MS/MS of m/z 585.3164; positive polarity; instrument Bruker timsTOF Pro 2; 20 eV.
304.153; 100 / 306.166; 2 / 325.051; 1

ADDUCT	[2M+Na]+
FORMULA	C15H23NO4
